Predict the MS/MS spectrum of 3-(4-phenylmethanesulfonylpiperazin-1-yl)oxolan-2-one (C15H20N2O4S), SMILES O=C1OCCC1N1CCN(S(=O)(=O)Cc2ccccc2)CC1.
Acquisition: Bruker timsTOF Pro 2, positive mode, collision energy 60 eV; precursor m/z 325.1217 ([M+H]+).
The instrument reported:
65.039 : 5 <C5H5+>, 83.060 : 9 <C4H7N2+>, 84.068 : 11 <C4H8N2+>, 91.054 : 100 <C7H7+>
